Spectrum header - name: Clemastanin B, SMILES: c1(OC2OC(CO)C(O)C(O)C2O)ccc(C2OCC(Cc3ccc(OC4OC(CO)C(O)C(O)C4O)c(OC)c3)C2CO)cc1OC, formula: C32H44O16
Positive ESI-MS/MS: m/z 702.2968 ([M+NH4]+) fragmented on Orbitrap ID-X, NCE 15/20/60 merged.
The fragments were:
high (over 30%):
219.1019 [C13H15O3+]
mid (5 to 30%):
131.0857 [C10H11+],174.0679 [C11H10O2+],189.0913 [C12H13O2+],201.0914 [C13H13O2+],237.1125 [C13H17O4+]
low (up to 5%):
129.0700 [C10H9+],141.0701 [C11H9+],157.0650 [C11H9O+],159.0806 [C11H11O+],169.0651 [C12H9O+],186.0678 [C12H10O2+]
